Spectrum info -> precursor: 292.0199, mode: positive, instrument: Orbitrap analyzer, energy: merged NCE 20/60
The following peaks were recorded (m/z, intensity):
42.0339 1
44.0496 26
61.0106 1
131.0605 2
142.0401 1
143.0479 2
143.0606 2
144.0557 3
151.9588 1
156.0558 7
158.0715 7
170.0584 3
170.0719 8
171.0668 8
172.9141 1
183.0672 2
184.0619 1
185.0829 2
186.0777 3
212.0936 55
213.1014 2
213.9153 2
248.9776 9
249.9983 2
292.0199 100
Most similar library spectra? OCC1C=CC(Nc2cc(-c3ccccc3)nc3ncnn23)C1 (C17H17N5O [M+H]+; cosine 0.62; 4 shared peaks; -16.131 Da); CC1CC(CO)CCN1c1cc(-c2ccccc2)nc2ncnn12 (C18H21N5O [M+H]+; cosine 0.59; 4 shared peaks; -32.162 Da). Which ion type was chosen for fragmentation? [M+H]+. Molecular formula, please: C11H10BrN5. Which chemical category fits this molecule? Organoheterocyclic compounds > Diazanaphthalenes > Benzodiazines. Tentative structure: Brc1c(NC2=NCCN2)ccc2nccnc12. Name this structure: brimonidine.
